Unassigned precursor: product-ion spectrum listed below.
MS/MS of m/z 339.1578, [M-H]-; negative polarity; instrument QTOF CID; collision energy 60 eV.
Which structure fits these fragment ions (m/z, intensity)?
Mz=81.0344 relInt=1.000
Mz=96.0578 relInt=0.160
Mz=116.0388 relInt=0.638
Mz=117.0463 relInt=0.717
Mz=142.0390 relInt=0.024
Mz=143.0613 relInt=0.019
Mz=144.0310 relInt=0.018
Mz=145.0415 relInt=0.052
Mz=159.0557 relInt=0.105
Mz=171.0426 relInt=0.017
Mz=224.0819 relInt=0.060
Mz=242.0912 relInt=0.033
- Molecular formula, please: C17H20N6O2
- What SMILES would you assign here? Cn1cnnc1CC1(O)CCCN(C(=O)c2cccc3cn[nH]c23)C1
